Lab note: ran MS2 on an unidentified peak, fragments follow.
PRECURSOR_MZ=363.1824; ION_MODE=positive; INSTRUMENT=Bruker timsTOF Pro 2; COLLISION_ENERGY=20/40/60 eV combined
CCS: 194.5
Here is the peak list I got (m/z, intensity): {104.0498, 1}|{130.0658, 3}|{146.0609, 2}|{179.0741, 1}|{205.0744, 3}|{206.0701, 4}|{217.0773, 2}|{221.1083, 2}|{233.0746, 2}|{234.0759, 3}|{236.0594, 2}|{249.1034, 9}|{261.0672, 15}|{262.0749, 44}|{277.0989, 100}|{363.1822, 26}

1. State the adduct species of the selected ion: [M+H]+
2. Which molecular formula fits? C21H22N4O2
3. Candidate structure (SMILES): COc1ccccc1-c1nn(-c2ccccc2)cc1C(=O)NC1CCNC1
